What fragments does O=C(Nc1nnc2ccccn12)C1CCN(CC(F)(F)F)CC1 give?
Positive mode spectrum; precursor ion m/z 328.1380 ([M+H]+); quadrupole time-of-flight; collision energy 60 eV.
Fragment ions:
abundant (over 30%): [93.0452, 93.0579, 107.0731, 110.0216 [C3H3F3N+], 112.0374 [C3H5F3N+], 135.0672, 138.0528 [C5H7F3N+], 166.0843 [C7H11F3N+], 176.0685 [C8H9F3N+]]
less abundant (5 to 30%): [83.0103 [C2H2F3+], 106.0655 [C7H8N+], 156.0623 [C8H8F2N+]]
